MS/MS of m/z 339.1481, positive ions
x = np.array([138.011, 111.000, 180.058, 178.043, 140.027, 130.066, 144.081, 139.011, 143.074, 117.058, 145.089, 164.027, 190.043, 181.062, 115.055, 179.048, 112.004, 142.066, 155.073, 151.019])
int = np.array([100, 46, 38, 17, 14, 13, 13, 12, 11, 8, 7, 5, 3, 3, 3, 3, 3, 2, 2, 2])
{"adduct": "[M+H]+", "formula": "C17H23ClN2O3", "precursor_ion": "C17H24ClN2O3+", "fragments": "180.058 C10H11ClN+; 138.011 C7H5ClN+; 111.000 C6H4Cl+", "smiles": "c1cccc(N2CCC(C(=O)NCC(C)C(=O)OCC)C2)c1Cl", "instrument": "Bruker timsTOF Pro 2", "collision_energy": "60 eV", "ccs": "182.8"}
